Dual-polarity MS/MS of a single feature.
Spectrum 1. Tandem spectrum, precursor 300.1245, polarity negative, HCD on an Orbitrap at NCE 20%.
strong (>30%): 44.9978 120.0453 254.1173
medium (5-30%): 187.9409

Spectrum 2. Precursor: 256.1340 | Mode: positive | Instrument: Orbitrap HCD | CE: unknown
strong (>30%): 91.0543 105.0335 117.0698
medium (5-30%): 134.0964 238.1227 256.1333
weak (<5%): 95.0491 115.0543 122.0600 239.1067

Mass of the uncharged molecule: 255.1263 from 300.1245 as [M+HCOO]-, 255.1267 from 256.1340 as [M+H]+.
1. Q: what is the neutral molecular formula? C16H17NO2
2. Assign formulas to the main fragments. from the [M+HCOO]- precursor, 120.0453 C7H6NO-
3. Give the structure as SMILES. O=C(NC(CO)Cc1ccccc1)c1ccccc1
4. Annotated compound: N-benzoylphenylalaninol
